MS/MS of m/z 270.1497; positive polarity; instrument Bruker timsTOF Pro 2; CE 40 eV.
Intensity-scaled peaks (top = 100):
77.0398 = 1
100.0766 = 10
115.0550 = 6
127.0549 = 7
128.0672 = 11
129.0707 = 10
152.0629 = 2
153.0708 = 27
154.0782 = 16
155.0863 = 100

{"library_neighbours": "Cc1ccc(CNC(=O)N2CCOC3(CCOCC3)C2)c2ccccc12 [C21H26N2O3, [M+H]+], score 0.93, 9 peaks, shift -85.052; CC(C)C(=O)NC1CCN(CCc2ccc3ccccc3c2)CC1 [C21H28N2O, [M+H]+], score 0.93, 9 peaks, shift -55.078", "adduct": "[M+H]+", "formula": "C17H19NO2", "groups": "carboxylic acid; tertiary amine; benzene ring; pyrrolidine", "smiles": "O=C(O)C1CCCN1CCc1ccc2ccccc2c1"}
